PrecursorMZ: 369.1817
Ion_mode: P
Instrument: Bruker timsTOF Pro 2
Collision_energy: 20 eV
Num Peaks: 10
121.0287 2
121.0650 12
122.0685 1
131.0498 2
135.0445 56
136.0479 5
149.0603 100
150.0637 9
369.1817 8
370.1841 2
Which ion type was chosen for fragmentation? [M+H]+
Which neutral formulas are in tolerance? C21H30ClFS (+0.9 ppm), C17H31F2O2PS (-1.7 ppm), C21H24N2O4 (+2.2 ppm), C15H33N2O2PS2 (+6.3 ppm); 67 CHNOPSFCl formulas within 10 ppm
Composition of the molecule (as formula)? C21H24N2O4
Can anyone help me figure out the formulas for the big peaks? 149.0603 C9H9O2+, 135.0445 C8H7O2+, 121.0650 C8H9O+
What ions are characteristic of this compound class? 135.0445 = methylenedioxybenzyl or methoxybenzoyl
Contained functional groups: amide; methoxy; benzene ring; piperazine
Predicted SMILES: CCOc1ccccc1C(=O)N1CCN(C(=O)c2ccc(OC)cc2)CC1
